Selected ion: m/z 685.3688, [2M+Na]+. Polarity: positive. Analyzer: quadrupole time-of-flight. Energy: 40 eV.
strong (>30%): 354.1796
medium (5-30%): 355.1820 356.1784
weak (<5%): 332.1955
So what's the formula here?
C18H25N3O3
Best-matching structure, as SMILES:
COCCN(Cc1ccc(C#N)cc1)C(=O)C1CC(OC)CN1C
